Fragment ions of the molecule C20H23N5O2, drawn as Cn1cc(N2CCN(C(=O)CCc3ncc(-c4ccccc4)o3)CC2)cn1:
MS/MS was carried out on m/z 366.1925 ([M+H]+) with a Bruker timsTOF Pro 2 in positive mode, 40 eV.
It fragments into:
MZ: [103.0548, 117.0704, 158.0605, 167.1296, 172.0760, 200.0710]
relInt: [0.33, 0.04, 1.00, 0.05, 0.06, 0.43]
CCS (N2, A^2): 199.3
